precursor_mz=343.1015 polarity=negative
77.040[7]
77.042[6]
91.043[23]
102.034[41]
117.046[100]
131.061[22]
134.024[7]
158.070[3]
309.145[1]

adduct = [M-H]-
formula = C17H14F2N4O2
fragments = 134.024 C7H4NO2-, 102.034 C7H4N-, 77.040 C6H5-
smiles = Cc1nn(-c2ccccc2)nc1C(=O)Nc1ccc(OC(F)F)cc1
instrument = Bruker timsTOF Pro 2
collision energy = 60 eV
ccs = 184.5
